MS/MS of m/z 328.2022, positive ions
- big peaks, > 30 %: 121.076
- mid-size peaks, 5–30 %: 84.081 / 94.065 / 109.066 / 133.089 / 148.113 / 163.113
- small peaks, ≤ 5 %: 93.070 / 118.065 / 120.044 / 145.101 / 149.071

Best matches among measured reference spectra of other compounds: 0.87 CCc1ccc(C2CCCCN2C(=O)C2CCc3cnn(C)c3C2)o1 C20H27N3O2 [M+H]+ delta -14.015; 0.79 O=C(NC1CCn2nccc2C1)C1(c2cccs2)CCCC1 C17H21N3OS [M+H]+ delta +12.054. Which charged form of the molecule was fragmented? [M+H]+. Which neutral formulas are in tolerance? C19H25N3O2 (+0.8 ppm), C9H23F2N9O2 (+2.0 ppm), C18H30ClNO2 (-4.8 ppm), C12H30FN5S2 (+6.9 ppm), C14H31FNO4P (-7.8 ppm); 27 CHNOPSFCl formulas within 10 ppm. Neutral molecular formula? C19H25N3O2. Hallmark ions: 84.081 = tetrahydropyridinium (piperidine type). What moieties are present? amide; piperidine; furan; pyrazole. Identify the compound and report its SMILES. CCc1ccc(C2CCCCN2C(=O)C2CCCc3[nH]ncc32)o1. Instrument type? Bruker timsTOF Pro 2. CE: 40 eV. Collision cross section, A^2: 178.8.
